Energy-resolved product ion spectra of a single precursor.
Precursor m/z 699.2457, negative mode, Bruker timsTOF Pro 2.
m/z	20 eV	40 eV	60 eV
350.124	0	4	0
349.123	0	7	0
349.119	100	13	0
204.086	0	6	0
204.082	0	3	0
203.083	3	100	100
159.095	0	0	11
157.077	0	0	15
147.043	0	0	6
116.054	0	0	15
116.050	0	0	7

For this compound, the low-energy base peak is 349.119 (C20H17N2O4-) and the high-energy base peak is 203.083 (C11H11N2O2-).
{"adduct": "[2M-H]-", "formula": "C20H18N2O4", "smiles": "c1cccc2c1OCC2C(=O)NC(Cc1c[nH]c2ccccc12)C(=O)O"}
